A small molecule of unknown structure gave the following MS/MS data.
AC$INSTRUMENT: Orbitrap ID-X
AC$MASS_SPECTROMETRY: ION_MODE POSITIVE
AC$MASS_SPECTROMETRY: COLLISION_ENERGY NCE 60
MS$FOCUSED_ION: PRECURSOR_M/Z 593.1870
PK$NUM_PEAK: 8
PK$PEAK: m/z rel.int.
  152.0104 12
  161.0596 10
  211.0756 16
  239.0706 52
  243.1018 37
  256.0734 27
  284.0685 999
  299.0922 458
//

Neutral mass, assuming [M+H]+: 593.1870 - 1.0073 = 592.1797 Da.
Formula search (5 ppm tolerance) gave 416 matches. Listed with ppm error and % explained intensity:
C30H26F6N2O4 +0.1 ppm, 100%
C21H32N6O12S -0.3 ppm, 100%
C23H29N8O9P +0.4 ppm, 100%
C31H35Cl2FO6 +0.4 ppm, 100%
C28H32O14 +0.9 ppm, 100%
Tied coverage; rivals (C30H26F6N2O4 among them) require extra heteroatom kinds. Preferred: C28H32O14, +0.9 ppm, RDBE 13.
How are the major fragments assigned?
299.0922 C17H15O5+, loss of C11H18O9
284.0685 C16H12O5+, loss of C12H21O9
239.0706 C15H11O3+, loss of C13H22O11
Likely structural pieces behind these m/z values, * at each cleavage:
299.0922 *Oc1ccc2c(=O)c(-c3ccc(OC)cc3)coc2c1OC
It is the C28H32O14 compound drawn as COc1ccc(-c2coc3c(OC)c(OC4OC(COC5OCC(O)(CO)C5O)C(O)C(O)C4O)ccc3c2=O)cc1.
Pathway/superclass/class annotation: Shikimates and Phenylpropanoids / Isoflavonoids
